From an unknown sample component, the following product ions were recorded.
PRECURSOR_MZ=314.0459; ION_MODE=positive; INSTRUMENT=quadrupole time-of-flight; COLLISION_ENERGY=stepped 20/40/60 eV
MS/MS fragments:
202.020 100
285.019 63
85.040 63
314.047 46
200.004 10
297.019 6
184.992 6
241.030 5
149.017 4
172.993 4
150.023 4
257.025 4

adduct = [M+H]+
neutral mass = 313.0385
fragments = 297.019 C13H11Cl2N2O2+, 285.019 C12H11Cl2N2O2+, 241.030 C11H11Cl2N2+, 202.020 C9H10Cl2N+, 200.004 C9H8Cl2N+, 184.992 C9H7Cl2+, 149.017 C9H6Cl+, 85.040 C3H5N2O+
neutral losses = H3N (ammonia) to 297.019
formula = C13H13Cl2N3O2
groups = amide, urea, benzene ring, aryl chloride
smiles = O=C1NCC(C(=O)N2CCc3c(ccc(Cl)c3Cl)C2)N1
name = 4-(5,6-dichloro-1,2,3,4-tetrahydroisoquinoline-2-carbonyl)imidazolidin-2-one
